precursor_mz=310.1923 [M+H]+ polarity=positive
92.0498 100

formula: C19H23N3O
fragments: 92.0498 C6H6N+
smiles: Cc1cccc(NC2CCN(C(=O)c3cccc(C)n3)CC2)c1
instrument: Bruker timsTOF Pro 2
collision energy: 60 eV
ccs: 173.1
